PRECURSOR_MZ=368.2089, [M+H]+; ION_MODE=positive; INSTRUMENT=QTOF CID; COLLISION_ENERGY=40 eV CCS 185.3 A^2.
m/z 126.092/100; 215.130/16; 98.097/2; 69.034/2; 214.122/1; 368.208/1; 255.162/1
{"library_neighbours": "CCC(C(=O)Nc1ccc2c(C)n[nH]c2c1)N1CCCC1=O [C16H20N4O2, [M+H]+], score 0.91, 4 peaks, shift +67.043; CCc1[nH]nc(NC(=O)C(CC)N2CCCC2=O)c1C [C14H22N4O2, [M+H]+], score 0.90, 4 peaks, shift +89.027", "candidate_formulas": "C17H26FN5O3 (-0.9 ppm), C20H25N5O2 (+2.2 ppm), C17H29N5O2S (-7.0 ppm), C18H35Cl2NO2 (-7.8 ppm), C18H24F3N5 (+8.8 ppm); 34 CHNOPSFCl formulas within 10 ppm", "formula": "C20H25N5O2", "rdbe": "11", "groups": "amide, lactam, benzene ring", "smiles": "CCC(C(=O)N1CCn2c(Cc3ccccc3)nnc2C1)N1CCCC1=O"}
